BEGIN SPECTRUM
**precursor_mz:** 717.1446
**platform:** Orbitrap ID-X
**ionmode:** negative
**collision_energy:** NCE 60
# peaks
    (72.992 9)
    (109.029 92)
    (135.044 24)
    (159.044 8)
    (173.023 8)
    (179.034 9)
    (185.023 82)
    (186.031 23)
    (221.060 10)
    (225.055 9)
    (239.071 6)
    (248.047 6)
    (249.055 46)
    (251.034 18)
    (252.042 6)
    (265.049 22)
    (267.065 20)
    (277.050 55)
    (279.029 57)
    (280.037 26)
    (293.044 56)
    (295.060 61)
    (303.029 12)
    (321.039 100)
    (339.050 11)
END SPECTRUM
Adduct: [M-H]-
Formula: C36H30O16
Smiles: O=C(C=Cc1ccc(O)c(O)c1C(=Cc1ccc(O)c(O)c1)C(=O)OC(Cc1ccc(O)c(O)c1)C(=O)O)OC(Cc1ccc(O)c(O)c1)C(=O)O
Name: Salvianolic acid E
Reported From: Salvia miltiorrhiza
